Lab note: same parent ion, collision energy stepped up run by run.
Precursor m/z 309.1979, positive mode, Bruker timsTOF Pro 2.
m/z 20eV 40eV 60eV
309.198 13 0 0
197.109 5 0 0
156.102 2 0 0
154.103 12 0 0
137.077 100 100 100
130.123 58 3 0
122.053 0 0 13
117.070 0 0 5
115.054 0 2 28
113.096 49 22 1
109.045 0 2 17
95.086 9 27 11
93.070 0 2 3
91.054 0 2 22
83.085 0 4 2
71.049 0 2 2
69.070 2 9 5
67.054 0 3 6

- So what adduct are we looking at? [M+H]+
- Assign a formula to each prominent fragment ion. 154.103 C9H13FN+, 137.077 C9H10F+, 130.123 C7H16NO+, 122.053 C8H7F+, 115.054 C9H7+, 113.096 C7H13O+, 109.045 C7H6F+, 95.086 C7H11+
- Proposed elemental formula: C17H25FN2O2
- What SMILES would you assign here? Cc1cc(CNC(=O)NC(C)C2CCOCC2)cc(C)c1F
